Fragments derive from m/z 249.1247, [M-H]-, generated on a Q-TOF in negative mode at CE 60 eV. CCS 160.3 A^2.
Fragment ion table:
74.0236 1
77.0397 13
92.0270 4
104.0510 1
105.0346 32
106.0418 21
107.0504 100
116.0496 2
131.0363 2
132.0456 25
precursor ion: C13H17N2O3-
fragments: 132.0456 C8H6NO-, 107.0504 C7H7O-, 105.0346 C7H5O-
formula: C13H18N2O3
groups: amide; phenol; benzene ring
name: 2-[(2-hydroxy-5-methylphenyl)formamido]-N-propylacetamide
smiles: CCCNC(=O)CNC(=O)c1cc(C)ccc1O
